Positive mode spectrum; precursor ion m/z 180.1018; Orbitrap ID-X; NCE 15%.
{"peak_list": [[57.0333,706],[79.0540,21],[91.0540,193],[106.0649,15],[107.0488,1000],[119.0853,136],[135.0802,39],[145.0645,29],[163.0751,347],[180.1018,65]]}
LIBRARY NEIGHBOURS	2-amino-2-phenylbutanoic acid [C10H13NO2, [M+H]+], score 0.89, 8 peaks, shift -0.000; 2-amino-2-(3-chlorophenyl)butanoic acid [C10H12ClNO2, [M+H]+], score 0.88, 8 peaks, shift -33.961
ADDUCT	[M+H]+
FORMULA	C10H13NO2
RDBE	5
SMILES	CC(C(=O)O)C(N)c1ccccc1
